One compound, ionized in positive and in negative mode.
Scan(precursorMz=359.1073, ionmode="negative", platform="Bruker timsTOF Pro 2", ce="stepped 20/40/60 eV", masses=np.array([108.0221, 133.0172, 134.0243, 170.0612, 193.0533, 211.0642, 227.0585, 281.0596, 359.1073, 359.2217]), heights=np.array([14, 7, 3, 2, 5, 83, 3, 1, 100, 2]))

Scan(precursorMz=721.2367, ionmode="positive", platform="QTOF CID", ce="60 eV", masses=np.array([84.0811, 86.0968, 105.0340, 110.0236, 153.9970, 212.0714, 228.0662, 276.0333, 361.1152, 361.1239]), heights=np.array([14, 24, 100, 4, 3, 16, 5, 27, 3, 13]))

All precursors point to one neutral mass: 360.1146 from 359.1073 as [M-H]-, 360.1147 from 721.2367 as [2M+H]+.
1. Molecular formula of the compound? C18H20N2O4S
2. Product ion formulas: from the [2M+H]+ precursor, 276.0333 C13H10NO4S+, 212.0714 C13H10NO2+, 105.0340 C7H5O+, 86.0968 C5H12N+, 84.0811 C5H10N+
3. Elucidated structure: O=C(Nc1cc(S(=O)(=O)N2CCCCC2)ccc1O)c1ccccc1
